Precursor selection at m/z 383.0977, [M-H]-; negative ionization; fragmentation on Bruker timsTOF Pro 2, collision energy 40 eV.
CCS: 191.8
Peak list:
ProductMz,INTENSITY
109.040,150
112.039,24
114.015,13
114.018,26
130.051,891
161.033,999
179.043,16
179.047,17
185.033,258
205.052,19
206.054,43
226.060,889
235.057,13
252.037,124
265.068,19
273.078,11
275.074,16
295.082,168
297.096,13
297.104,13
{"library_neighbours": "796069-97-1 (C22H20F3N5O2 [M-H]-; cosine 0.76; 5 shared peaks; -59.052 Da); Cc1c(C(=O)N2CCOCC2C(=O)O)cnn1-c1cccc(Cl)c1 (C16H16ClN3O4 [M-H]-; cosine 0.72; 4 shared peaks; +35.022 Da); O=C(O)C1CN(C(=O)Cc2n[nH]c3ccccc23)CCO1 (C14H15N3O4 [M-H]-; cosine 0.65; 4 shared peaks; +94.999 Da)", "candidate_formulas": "C16H15F3N4O4 (+1.1 ppm), C8H20ClF3N8O2S (-5.4 ppm), C16H18ClF5N2O (+5.7 ppm), C9H20F4N6O2S2 (+6.4 ppm), C12H11F3N10O2 (+8.1 ppm); 160 CHNOPSFCl formulas within 10 ppm", "formula": "C16H15F3N4O4", "groups": "carboxylic acid, amide, pyridine, morpholine, pyrazole, trifluoromethyl", "smiles": "Cc1c(C(=O)N2CCOC(C(=O)O)C2)cnn1-c1ccc(C(F)(F)F)cn1"}
